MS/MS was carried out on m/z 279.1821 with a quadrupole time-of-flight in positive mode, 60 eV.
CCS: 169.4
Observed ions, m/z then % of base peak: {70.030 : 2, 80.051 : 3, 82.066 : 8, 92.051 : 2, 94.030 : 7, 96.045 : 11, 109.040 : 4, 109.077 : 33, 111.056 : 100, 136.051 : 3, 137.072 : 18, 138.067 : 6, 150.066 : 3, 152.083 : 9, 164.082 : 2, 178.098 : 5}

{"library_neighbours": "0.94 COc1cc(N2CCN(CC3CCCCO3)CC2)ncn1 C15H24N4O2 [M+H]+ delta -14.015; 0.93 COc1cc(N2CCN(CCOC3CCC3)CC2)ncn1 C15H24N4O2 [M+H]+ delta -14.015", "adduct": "[M+H]+", "candidate_formulas": "C14H22N4O2 (+2.0 ppm), C13H27ClN2O2 (-4.6 ppm), C13H26O6 (+6.8 ppm); 7 CHNOPSFCl formulas within 10 ppm", "formula": "C14H22N4O2", "precursor_ion": "C14H23N4O2+", "fragments": "152.083 C7H10N3O+, 137.072 C7H9N2O+, 111.056 C5H7N2O+, 109.077 C6H9N2+, 96.045 C5H6NO+", "rdbe": "6", "groups": "methoxy, tertiary amine, piperazine, pyrimidine", "smiles": "COc1cc(N2CCN(CC3CCCO3)CC2)ncn1", "name": "4-methoxy-6-{4-[(oxolan-2-yl)methyl]piperazin-1-yl}pyrimidine"}
